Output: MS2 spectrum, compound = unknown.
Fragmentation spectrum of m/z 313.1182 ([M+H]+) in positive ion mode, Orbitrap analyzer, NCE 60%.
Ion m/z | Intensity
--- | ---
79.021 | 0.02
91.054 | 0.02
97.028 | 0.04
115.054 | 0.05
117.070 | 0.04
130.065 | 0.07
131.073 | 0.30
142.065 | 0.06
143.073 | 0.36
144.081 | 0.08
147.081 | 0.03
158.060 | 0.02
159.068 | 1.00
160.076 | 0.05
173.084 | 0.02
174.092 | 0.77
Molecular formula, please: C17H16N2O4. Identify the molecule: Piromelatine. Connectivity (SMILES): COc1ccc2[nH]cc(CCNC(=O)c3cc(=O)cco3)c2c1.
